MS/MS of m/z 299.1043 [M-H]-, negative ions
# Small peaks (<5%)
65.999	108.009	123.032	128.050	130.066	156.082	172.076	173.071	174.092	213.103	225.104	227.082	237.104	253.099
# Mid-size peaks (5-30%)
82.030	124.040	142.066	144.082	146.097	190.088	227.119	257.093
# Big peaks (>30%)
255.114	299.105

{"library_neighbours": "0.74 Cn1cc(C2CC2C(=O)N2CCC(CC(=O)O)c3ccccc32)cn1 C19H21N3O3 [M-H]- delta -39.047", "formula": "C16H16N2O4", "fragments": "257.093 C14H13N2O3-, 255.114 C15H15N2O2-, 227.119 C14H15N2O-, 190.088 C11H12NO2-, 146.097 C10H12N-, 144.082 C10H10N-, 124.040 C6H6NO2-, 82.030 C4H4NO-", "neutral_losses": "CO2 (carbon dioxide) to 255.114", "groups": "carboxylic acid, amide, benzene ring", "name": "2-[1-(5-methyl-1,3-oxazole-4-carbonyl)-1,2,3,4-tetrahydroquinolin-4-yl]acetic acid", "smiles": "Cc1ocnc1C(=O)N1CCC(CC(=O)O)c2ccccc21", "instrument": "Bruker timsTOF Pro 2", "collision_energy": "20/40/60 eV combined", "ccs": "170.4"}
